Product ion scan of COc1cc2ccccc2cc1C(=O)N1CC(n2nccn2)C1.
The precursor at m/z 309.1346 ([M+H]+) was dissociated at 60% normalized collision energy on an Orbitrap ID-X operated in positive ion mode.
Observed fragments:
# over 30%
185.059 [C12H9O2+], 155.060, 145.064 [C10H9O+]
# 5 to 30%
188.047, 142.041, 129.070 [C10H9+], 128.062 [C10H8+]
# up to 5%
170.036 [C11H6O2+], 127.054 [C10H7+], 115.054 [C9H7+]
